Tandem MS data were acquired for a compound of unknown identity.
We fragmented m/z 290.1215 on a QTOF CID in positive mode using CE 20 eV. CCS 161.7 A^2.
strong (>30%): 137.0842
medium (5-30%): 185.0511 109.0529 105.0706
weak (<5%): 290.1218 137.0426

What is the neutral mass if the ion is [M+H]+? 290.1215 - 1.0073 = 289.1142 Da.
Considering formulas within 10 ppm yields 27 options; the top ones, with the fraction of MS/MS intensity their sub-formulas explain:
C9H19N7S2 -0.4 ppm, 100%
C16H19NO2S +2.0 ppm, 100%
C11H20ClN5S +4.9 ppm, 100%
C13H17F2NO4 +5.7 ppm, 100%
Fragment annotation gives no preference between C16H19NO2S and C9H19N7S2; C16H19NO2S is the formula (+2.0 ppm, RDBE 8).
Fragment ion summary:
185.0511 C8H11NO2S+, loss of C8H9
137.0842 C8H11NO+, loss of C8H9OS
109.0529 C6H7NO+, loss of C10H13OS
105.0706 C8H9+, loss of C8H11NO2S
Q: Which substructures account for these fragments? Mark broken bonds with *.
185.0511 *S(=O)Cc1cccc(OCC)n1
137.0842 *Cc1cccc(OCC)n1
105.0706 *Cc1ccccc1C
Formula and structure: C16H19NO2S; CCOc1cccc(CS(=O)Cc2ccccc2C)n1
